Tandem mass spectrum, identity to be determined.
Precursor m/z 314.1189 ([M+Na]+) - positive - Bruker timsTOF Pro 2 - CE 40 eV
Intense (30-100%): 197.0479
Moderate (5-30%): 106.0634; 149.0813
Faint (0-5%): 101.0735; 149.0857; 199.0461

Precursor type [M+Na]+; M(neutral) = 314.1189 - 22.9892 = 291.1297 Da.
Elemental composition C16H21NO2S (+1.3 ppm, RDBE 7), picked from 21 formulas within 10 ppm.
Working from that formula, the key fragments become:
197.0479 C7H12NNaO2S+, loss of C9H9
149.0857 C6H15NOS+, loss of C10H6NaO
149.0813 C7H12NNaO+, loss of C9H9OS
106.0634 C5H9NNa+, loss of C11H12O2S
Suggested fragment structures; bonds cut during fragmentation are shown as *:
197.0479 *S(=O)CC(=O)NC1CCCC1
149.0813 *CC(=O)NC1CCCC1
106.0634 *NC1CCCC1
Everything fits O=C(CS(=O)CC=Cc1ccccc1)NC1CCCC1, a C16H21NO2S molecule.
